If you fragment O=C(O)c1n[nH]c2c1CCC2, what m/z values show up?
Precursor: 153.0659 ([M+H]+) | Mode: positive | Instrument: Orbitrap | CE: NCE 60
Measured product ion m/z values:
```text
153.0658 0.97
135.0552 0.69
105.0445 0.19
95.0489 1.00
80.0492 0.26
77.0383 0.52
67.0413 0.68
53.0383 1.00
51.0227 0.25
41.0384 0.13
41.0258 0.17
```
